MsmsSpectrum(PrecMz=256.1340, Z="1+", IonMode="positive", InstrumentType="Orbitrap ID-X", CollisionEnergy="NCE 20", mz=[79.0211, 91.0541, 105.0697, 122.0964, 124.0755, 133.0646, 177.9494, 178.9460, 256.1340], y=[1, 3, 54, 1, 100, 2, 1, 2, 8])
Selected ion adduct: [M+H]+. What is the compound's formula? C16H17NO2. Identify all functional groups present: amide; phenol; benzene ring. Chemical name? N-(2-hydroxy-5-methylphenyl)-3-phenylpropanamide. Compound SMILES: c1(NC(=O)CCc2ccccc2)cc(C)ccc1O.
